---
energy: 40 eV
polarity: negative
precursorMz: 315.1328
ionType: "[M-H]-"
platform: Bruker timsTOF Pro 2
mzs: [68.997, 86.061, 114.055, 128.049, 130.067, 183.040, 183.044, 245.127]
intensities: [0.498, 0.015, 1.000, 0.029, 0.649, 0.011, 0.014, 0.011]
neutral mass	316.1399
precursor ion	C15H18F3N2O2-
fragments	130.067 C9H8N-; 114.055 C5H8NO2-; 68.997 CF3-
formula	C15H19F3N2O2
rdbe	6
groups	alcohol; urea; benzene ring; trifluoromethyl
smiles	c1ccc2c(c1)CCC2(NC(=O)NC(CC)CO)C(F)(F)F
